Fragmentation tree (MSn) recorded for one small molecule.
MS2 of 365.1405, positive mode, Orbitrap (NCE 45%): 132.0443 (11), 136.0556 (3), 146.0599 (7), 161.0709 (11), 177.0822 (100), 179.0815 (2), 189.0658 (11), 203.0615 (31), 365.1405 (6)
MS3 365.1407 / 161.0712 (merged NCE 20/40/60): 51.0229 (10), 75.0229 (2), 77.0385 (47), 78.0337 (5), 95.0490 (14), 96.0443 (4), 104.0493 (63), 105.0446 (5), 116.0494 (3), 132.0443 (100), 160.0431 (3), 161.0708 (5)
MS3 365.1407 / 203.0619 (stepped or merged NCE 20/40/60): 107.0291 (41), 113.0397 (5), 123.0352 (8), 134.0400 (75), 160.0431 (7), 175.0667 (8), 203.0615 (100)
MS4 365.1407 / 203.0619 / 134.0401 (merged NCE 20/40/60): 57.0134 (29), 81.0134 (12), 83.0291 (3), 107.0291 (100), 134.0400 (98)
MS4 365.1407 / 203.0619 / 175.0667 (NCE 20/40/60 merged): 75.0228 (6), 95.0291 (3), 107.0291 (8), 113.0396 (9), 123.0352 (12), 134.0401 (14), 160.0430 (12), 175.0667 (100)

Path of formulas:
C20H18FN4O2+, minus C11H9FN2O gives C9H9N2O+
C20H18FN4O2+, minus C9H10N2O gives C11H8FN2O+, minus CO gives C10H8FN2+
adduct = [M+H]+
formula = C20H17FN4O2
smiles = Cn1nc(-c2ccc(F)cc2)cc1C(=O)Nc1ccc2c(c1)C(=O)NCC2
